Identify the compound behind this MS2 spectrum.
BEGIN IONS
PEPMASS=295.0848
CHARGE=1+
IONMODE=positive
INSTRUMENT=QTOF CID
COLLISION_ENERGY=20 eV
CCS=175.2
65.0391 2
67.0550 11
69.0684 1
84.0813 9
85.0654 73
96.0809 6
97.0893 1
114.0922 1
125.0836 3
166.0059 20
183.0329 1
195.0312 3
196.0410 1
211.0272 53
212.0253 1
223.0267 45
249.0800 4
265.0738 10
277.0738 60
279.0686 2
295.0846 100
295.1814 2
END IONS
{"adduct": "[M+H]+", "neutral_mass": "294.0771", "fragments": "277.0738 C14H14ClN2O2+; 265.0738 C13H14ClN2O2+; 223.0267 C10H8ClN2O2+; 211.0272 C9H8ClN2O2+; 166.0059 C8H5ClNO+; 85.0654 C5H9O+; 84.0813 C5H10N+; 67.0550 C5H7+", "neutral_losses": "H2O (water) to 277.0738, CH2O (formaldehyde) to 265.0738", "formula": "C14H15ClN2O3", "groups": "amide, nitrile, benzene ring, aryl chloride", "name": "2-(3-chloro-4-cyanophenoxy)-N-[(oxolan-2-yl)methyl]acetamide", "smiles": "C1CCC(CNC(=O)COc2ccc(C#N)c(Cl)c2)O1"}
